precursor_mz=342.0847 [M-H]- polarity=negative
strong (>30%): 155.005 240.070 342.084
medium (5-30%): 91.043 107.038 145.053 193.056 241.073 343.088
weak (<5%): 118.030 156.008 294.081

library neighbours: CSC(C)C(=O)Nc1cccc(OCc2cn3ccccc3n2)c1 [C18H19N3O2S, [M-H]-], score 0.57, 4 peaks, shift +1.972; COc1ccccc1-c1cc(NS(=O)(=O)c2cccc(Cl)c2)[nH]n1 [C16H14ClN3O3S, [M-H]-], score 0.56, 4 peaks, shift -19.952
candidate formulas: C10H16F3N5O3S (-1.8 ppm), C15H21NO4S2 (+2.3 ppm), C17H23Cl2NS (-2.5 ppm), C15H22ClN3S2 (-7.0 ppm), C19H13N5S (+8.2 ppm); 84 CHNOPSFCl formulas within 10 ppm
formula: C15H21NO4S2
fragments: 294.081 C14H16NO4S-, 240.070 C11H14NO3S-, 155.005 C6H5NO2S-, 145.053 C9H7NO-, 91.043 C6H5N-
groups: amide; sulfone; thioether; benzene ring
smiles: C(C1CCCO1)S(=O)(=O)c1ccc(NC(=O)C(C)SC)cc1
name: 2-(methylsulfanyl)-N-{4-[(oxolan-2-yl)methanesulfonyl]phenyl}propanamide
instrument: Bruker timsTOF Pro 2
collision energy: 20/40/60 eV combined
ccs: 183.2
